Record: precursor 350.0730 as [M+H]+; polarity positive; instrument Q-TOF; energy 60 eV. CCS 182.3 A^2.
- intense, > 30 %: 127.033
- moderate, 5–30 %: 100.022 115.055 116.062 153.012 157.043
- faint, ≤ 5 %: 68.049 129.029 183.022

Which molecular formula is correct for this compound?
C16H16ClN3O2S
Structural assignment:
N(C(=O)NC1(c2cccc(Cl)c2)CC1)c1nc2c(s1)COCC2
